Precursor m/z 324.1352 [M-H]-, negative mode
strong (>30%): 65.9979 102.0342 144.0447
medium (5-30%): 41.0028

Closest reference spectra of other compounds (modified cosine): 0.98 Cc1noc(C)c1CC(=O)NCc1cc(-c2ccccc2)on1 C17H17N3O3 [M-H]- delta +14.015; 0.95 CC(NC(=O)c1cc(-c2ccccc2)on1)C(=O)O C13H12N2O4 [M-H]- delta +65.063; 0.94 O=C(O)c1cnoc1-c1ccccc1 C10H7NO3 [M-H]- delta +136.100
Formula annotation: C18H19N3O3
Product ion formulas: 102.0342 C7H4N-; 65.9979 C3NO-; 41.0028 C2HO-
Top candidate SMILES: Cn1cccc1C(O)CCNC(=O)c1cc(-c2ccccc2)on1
Which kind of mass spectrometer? Orbitrap ID-X
Collision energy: NCE 60
